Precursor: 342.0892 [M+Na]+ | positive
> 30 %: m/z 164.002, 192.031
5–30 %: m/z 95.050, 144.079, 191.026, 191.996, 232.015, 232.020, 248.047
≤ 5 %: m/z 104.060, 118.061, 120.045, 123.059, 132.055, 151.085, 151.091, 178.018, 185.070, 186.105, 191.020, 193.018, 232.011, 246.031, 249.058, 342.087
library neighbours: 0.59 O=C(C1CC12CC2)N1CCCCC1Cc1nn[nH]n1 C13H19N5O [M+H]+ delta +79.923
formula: C15H17N3O3S
fragments: 248.047 C9H11N3NaO2S+; 232.015 C8H7N3NaO2S+; 191.996 C6H5N2NaO2S+; 164.002 C5H5N2NaOS+; 144.079 C8H11NNa+; 95.050 C6H7O+
name: N-cyclopropyl-2-acetamido-N-[(5-methylfuran-2-yl)methyl]-1,3-thiazole-4-carboxamide
smiles: CC(=O)Nc1nc(C(=O)N(Cc2ccc(C)o2)C2CC2)cs1
instrument: Bruker timsTOF Pro 2
collision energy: 40 eV
ccs: 180.0
